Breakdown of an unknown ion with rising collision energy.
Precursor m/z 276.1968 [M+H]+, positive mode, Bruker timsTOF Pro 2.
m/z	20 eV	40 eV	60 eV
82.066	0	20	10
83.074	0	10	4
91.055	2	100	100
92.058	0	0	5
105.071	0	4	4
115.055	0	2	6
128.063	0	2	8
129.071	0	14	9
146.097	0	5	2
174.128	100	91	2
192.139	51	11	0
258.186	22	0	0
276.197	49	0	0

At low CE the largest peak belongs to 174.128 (C12H16N+); by high CE, 91.055 (C7H7+) is largest.
Molecular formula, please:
C17H25NO2
Q: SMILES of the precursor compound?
CCC(C)C(=O)N1CCCC(CO)(c2ccccc2)C1
